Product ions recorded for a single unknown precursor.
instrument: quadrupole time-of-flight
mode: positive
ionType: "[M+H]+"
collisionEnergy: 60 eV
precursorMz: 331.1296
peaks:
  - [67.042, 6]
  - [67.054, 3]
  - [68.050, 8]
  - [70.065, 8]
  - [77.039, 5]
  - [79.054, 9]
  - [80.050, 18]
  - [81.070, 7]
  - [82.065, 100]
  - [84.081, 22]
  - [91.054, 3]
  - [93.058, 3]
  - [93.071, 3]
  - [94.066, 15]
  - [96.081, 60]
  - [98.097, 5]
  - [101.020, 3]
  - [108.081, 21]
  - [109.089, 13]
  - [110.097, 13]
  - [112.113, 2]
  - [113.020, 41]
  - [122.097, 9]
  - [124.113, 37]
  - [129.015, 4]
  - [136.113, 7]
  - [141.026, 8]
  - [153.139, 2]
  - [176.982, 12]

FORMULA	C15H20F2N2O2S
GROUPS	secondary amine; sulfonamide; benzene ring; piperidine; pyrrolidine; aryl fluoride
NAME	1-(2,5-difluorobenzenesulfonyl)-4-(pyrrolidin-3-yl)piperidine
SMILES	O=S(=O)(c1cc(F)ccc1F)N1CCC(C2CCNC2)CC1
